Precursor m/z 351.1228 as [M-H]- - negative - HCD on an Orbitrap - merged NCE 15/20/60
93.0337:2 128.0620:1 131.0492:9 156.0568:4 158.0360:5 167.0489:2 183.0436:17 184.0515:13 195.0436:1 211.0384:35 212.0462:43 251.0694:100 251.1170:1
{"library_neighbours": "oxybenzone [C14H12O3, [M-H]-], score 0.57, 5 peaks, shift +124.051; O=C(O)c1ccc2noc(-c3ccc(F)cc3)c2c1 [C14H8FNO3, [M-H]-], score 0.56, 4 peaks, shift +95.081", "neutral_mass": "352.1311", "candidate_formulas": "C11H22Cl2N8O (+2.0 ppm), C19H22F2O2S (-2.2 ppm), C21H20O5 (-2.8 ppm), C11H21ClF4N4O2 (+3.3 ppm); 43 CHNOPSFCl formulas within 5 ppm", "formula": "C21H20O5", "fragments": "251.0694 C16H11O3-; 212.0462 C13H8O3-; 211.0384 C13H7O3-; 184.0515 C12H8O2-; 183.0436 C12H7O2-", "smiles": "C#CCOc1ccc(C(=O)c2ccc(OCCCCC(=O)O)cc2)cc1"}
